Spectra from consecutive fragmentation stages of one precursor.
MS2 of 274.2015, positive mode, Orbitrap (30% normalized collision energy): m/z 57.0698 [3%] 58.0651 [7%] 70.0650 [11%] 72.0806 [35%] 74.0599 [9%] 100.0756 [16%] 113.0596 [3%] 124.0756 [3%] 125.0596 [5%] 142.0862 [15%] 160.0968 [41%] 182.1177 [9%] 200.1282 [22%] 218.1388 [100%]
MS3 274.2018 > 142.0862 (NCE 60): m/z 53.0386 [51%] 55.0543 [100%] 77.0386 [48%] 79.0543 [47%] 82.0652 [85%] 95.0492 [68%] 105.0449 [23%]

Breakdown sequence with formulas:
C14H28NO4+ -(C7H16O2)-> C7H12NO2+
Precursor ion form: [M+H]+
Molecular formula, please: C14H27NO4
Write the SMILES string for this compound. CC(C)(C)OC(=O)CC1CC(CCN)OC(C)(C)O1
